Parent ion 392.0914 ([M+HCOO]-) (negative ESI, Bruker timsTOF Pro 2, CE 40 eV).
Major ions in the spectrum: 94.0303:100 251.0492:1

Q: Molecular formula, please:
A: C16H17N3O4S
Q: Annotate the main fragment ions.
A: 94.0303 C5H4NO-
Q: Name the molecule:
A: 3-{[3-(pyridin-3-yloxy)pyrrolidin-1-yl]sulfonyl}benzamide
Q: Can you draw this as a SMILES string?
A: S(=O)(=O)(c1cccc(C(N)=O)c1)N1CCC(Oc2cccnc2)C1
